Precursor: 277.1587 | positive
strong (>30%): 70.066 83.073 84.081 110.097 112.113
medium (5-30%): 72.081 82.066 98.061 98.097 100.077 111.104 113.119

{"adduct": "[M+H]+", "formula": "C12H24N2O3S", "precursor_ion": "C12H25N2O3S+", "fragments": "112.113 C7H14N+, 110.097 C7H12N+, 100.077 C5H10NO+, 98.097 C6H12N+, 98.061 C5H8NO+, 84.081 C5H10N+, 83.073 C5H9N+, 70.066 C4H8N+", "smiles": "CC1CN(S(=O)(=O)N2CCCCCCC2)CCO1", "instrument": "Bruker timsTOF Pro 2", "collision_energy": "40 eV", "ccs": "159.2"}
